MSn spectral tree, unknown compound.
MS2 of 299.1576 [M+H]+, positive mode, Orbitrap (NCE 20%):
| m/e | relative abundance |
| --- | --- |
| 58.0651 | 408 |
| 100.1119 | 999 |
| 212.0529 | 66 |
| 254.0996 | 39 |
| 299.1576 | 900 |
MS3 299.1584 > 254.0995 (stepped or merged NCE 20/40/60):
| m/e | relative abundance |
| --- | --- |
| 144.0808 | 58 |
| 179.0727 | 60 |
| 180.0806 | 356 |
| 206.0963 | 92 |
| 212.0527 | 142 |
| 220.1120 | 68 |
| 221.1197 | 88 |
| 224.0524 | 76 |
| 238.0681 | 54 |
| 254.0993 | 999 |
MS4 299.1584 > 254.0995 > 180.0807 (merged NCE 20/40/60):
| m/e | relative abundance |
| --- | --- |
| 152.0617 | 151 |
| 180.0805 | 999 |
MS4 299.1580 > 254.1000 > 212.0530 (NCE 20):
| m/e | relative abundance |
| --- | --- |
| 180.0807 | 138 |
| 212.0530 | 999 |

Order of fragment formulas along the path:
C18H23N2S+ -(C2H7N)-> C16H16NS+ -(C3H6S)-> C13H10N+
C18H23N2S+ -(C2H7N)-> C16H16NS+ -(C3H6)-> C13H10NS+
Best-fit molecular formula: C18H22N2S. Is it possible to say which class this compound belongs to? Benzothiazines / Phenothiazines. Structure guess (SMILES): CC(CN(C)C)CN1c2ccccc2Sc2ccccc21. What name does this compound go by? trimeprazine.
